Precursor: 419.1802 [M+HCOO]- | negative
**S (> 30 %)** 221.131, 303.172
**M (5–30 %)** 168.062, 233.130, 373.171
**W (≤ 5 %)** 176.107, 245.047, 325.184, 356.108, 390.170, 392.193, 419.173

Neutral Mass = 374.1817
Candidate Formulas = C18H25F3N2O3 (+0.7 ppm), C16H22N8O3 (+1.4 ppm), C13H32ClN4O4P (-7.9 ppm), C16H33F2O3PS (-9.7 ppm); 73 CHNOPSFCl formulas within 10 ppm
Formula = C18H25F3N2O3
Groups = alcohol, urea, benzene ring, piperidine, trifluoromethyl
Smiles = CCCOc1ccc(CNC(=O)N2CCC(O)(C(F)(F)F)CC2)c(C)c1
Name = 4-hydroxy-N-[(2-methyl-4-propoxyphenyl)methyl]-4-(trifluoromethyl)piperidine-1-carboxamide
Instrument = Bruker timsTOF Pro 2
Collision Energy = stepped 20/40/60 eV
Ccs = 271.1
